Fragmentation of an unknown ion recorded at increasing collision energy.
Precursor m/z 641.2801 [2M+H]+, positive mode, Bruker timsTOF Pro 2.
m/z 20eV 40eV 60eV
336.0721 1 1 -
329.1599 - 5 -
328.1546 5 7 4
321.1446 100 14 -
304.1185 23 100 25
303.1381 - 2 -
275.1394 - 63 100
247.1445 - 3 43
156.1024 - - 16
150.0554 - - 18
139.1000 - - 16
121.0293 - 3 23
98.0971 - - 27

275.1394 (C15H19N2O3+) becomes the base peak at high energy, while 321.1446 (C16H21N2O5+) holds that role at low energy.
Assign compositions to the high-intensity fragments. 321.1446 C16H21N2O5+; 304.1185 C16H18NO5+; 275.1394 C15H19N2O3+; 247.1445 C14H19N2O2+; 156.1024 C8H14NO2+; 150.0554 C8H8NO2+; 121.0293 C7H5O2+; 98.0971 C6H12N+
Elemental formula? C16H20N2O5
Annotation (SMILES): NC(=O)c1ccc(OCC(=O)N2CCCC(C)C2C(=O)O)cc1
